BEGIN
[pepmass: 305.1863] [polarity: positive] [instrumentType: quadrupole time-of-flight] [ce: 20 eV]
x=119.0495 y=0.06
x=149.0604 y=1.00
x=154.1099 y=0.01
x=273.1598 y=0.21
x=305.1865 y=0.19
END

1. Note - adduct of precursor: [M+H]+
2. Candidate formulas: C17H24N2O3 (+1.1 ppm), C14H25FN2O4 (-2.7 ppm), C16H29ClO3 (-4.9 ppm), C15H21FN6 (-7.1 ppm), C15H23F3N2O (+9.1 ppm); 16 CHNOPSFCl formulas within 10 ppm
3. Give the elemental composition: C17H24N2O3
4. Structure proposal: COCc1ccccc1C(=O)N1CCN(C2CCOC2)CC1
5. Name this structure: 1-[2-(methoxymethyl)benzoyl]-4-(oxolan-3-yl)piperazine
